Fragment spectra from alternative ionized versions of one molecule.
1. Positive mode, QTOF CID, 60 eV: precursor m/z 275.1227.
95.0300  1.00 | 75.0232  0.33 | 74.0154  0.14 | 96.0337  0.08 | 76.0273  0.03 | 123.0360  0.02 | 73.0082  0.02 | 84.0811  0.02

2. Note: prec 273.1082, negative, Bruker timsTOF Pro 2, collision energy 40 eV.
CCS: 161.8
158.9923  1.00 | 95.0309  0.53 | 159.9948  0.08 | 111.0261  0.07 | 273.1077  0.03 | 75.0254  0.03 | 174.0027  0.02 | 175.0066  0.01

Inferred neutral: 274.1154 from 275.1227 as [M+H]+, 274.1155 from 273.1082 as [M-H]-
Give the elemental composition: C12H19FN2O2S. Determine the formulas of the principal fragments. from the [M+H]+ precursor, 95.0300 C6H4F+, 75.0232 C6H3+, 74.0154 C6H2+. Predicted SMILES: c1cc(F)cc(S(=O)(=O)NCC(N)(CC)CC)c1.
